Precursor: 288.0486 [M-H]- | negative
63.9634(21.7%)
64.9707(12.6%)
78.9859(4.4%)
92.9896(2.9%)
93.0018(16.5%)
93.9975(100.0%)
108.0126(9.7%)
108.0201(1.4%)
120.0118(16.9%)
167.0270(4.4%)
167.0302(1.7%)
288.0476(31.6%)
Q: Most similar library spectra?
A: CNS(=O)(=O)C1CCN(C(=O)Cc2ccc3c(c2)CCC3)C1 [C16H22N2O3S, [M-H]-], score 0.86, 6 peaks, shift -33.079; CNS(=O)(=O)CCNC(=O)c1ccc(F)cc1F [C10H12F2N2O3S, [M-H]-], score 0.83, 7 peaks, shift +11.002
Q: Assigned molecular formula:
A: C10H15N3O3S2
Q: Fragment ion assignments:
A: 120.0118 C3H6NO2S-, 93.9975 CH4NO2S-, 63.9634 O2S-
Q: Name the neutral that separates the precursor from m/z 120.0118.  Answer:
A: C7H8N2OS
Q: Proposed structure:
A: CNS(=O)(=O)CCNC(=O)c1csc(C2CC2)n1
Q: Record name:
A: 2-cyclopropyl-N-[2-(methylsulfamoyl)ethyl]-1,3-thiazole-4-carboxamide
Q: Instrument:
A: Bruker timsTOF Pro 2
Q: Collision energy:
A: stepped 20/40/60 eV
Q: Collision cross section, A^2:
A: 167.3
